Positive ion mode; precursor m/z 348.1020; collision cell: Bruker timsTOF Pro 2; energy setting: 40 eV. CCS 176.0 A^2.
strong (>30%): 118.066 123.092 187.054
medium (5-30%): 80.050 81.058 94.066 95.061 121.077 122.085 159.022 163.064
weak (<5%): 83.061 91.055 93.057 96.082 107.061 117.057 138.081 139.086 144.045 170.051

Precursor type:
[M+H]+
Composition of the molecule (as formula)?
C16H17N3O4S
Structure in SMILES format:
Cn1nc(C2CC2)cc1S(=O)(=O)N1c2ccccc2CC1C(=O)O
